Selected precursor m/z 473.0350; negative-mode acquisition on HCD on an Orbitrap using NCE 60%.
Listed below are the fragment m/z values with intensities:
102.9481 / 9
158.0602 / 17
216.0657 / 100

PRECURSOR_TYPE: [M+HCOO]-
Determine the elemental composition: C20H17BrN2O4
Exercise: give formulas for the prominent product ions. 216.0657 C12H10NO3-
Loss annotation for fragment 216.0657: C9H8BrNO3
Structure, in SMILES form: c1cc2nc(C(=O)OC)cc(OCC(=O)Nc3ccc(Br)cc3)c2cc1C
